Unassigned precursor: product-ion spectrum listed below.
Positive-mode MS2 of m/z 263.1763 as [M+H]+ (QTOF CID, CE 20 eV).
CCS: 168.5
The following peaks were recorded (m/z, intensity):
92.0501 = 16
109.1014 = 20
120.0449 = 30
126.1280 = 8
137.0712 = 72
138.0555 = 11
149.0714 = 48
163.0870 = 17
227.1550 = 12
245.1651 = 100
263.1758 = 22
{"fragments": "245.1651 C15H21N2O+, 149.0714 C8H9N2O+, 137.0712 C7H9N2O+", "formula": "C15H22N2O2", "groups": "amide, alcohol, pyridine", "smiles": "Cc1cccc(C(=O)NCC(O)C2CCCCC2)n1"}
